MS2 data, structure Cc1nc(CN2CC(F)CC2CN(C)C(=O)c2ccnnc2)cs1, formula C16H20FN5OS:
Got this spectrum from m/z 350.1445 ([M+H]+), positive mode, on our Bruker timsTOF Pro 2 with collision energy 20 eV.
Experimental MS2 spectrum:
# mass  relative abundance  assignment
112.022  12  C5H6NS+
125.071  10
152.082  21  C7H10N3O+
191.064  90  C10H11N2S+
193.064  8
199.070  3  C9H12FN2S+
202.098  3  C11H12N3O+
213.086  5  C10H14FN2S+
220.055  6
242.112  4  C11H17FN3S+
299.096  3  C15H15N4OS+
350.145  100  C16H21FN5OS+
